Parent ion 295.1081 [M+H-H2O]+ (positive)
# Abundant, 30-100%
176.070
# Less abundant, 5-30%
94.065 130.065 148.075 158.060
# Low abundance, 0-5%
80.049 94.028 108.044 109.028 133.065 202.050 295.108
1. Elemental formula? C17H16N2O4
2. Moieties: alcohol; urea; benzene ring; furan
3. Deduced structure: O=C(NCC(O)c1ccc(-c2ccco2)o1)Nc1ccccc1
4. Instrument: Orbitrap ID-X
5. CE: 20% (normalized)
